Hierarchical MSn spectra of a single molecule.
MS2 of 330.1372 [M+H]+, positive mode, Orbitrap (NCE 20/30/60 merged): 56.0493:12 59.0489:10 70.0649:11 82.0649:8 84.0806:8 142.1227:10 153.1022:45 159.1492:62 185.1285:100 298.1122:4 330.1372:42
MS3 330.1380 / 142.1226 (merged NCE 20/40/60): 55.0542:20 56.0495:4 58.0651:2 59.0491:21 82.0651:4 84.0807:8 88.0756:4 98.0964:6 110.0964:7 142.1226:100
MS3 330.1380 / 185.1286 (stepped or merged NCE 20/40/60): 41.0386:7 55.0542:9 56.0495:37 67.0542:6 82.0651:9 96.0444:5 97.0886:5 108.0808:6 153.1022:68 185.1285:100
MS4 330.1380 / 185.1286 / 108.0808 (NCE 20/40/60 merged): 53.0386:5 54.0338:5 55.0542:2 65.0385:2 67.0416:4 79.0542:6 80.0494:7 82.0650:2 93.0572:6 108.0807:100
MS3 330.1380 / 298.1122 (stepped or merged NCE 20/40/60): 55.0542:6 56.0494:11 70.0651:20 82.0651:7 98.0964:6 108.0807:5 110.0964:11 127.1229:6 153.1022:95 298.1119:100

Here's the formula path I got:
C15H22ClFN3O2+, minus C7H6ClFN2O gives C8H16NO+
C15H22ClFN3O2+, minus C6H5ClFN gives C9H17N2O2+, minus C2H7NO2 gives C7H10N+
C15H22ClFN3O2+, minus CH4O gives C14H18ClFN3O+
Formula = C15H21ClFN3O2
Smiles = COCCN1CCC(CNC(=O)Nc2ccc(F)c(Cl)c2)C1
